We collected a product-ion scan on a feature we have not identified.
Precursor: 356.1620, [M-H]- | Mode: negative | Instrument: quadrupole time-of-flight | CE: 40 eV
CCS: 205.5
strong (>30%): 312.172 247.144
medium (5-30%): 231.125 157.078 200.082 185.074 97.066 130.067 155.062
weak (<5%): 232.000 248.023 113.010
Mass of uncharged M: 357.1689. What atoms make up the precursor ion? C19H22N3O4-. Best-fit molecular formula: C19H23N3O4. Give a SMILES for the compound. Cc1c(C(=O)O)cnn1-c1ccc(C(=O)NCC2CCCCC2O)cc1.
